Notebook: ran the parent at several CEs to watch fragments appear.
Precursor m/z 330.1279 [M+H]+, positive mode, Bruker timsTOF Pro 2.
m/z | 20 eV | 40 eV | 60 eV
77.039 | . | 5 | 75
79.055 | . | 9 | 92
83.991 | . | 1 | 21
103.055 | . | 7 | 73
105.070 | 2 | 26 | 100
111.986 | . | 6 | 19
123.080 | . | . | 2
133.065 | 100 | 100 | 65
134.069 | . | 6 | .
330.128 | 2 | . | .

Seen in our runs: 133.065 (C9H9O+) tops the low-energy scan, 105.070 (C8H9+) tops the high-energy scan.
FORMULA	C17H19N3O2S
SMILES	CCc1ccc(C(=O)N2CCN(C(=O)c3cncs3)CC2)cc1
NAME	1-(4-ethylbenzoyl)-4-(1,3-thiazole-5-carbonyl)piperazine
